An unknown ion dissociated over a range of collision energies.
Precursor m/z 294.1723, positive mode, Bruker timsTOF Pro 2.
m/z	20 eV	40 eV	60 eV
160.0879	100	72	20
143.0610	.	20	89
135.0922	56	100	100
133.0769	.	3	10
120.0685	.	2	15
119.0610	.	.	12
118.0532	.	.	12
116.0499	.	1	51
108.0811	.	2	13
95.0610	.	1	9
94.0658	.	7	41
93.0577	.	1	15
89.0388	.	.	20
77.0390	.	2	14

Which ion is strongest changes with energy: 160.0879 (C9H10N3+) at the low end, 135.0922 (C8H11N2+) at the high end.
adduct	[M+H]+
fragments	160.0879 C9H10N3+; 143.0610 C9H7N2+; 135.0922 C8H11N2+; 133.0769 C8H9N2+; 120.0685 C7H8N2+; 119.0610 C7H7N2+; 118.0532 C7H6N2+; 116.0499 C8H6N+
formula	C17H19N5
smiles	Cc1cccc2ncnc(NC3CCCc4nn(C)cc43)c12
